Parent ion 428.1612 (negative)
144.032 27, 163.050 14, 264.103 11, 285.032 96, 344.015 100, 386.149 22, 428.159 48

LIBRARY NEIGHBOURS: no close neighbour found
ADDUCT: [M-H]-
FORMULA: C25H23N3O4
SMILES: C(=O)(NN=C(C)c1ccc(C)o1)c1cc(-c2ccc(OC)cc2OC)nc2ccccc12
INSTRUMENT: Orbitrap ID-X
COLLISION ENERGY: merged NCE 20/30/60
